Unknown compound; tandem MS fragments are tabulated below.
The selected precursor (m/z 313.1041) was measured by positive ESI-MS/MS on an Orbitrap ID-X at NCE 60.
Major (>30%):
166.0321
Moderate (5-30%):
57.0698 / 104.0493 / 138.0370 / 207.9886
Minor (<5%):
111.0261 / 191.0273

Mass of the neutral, [M+H]+ basis: 313.1041 - 1.0073 = 312.0968 Da
Accurate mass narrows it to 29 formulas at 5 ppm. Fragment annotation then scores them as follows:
C12H14F2N6S -0.2 ppm, 29%
C14H20N2O2S2 +0.7 ppm, 100%
C9H21ClN6S2 +3.4 ppm, 79%
C9H15F3N6OS -3.8 ppm, 92%
No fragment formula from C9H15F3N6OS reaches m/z 207.9886, yet C14H20N2O2S2 explains it as C9H6NOS2+.
Fragments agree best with C14H20N2O2S2, which has 6 rings plus double bonds and a +0.7 ppm error.
How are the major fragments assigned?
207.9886 C9H6NOS2+, loss of C5H15NO
166.0321 C8H8NOS+, loss of C6H13NOS
138.0370 C7H8NS+, loss of C7H13NO2S
111.0261 C6H7S+, loss of C8H14N2O2S
57.0698 C4H9+, loss of C10H12N2O2S2; butyl cation
Formula C14H20N2O2S2 - structure C1Cc2sc(NC(=S)NCCCC)c(C(=O)OC)c2C1.
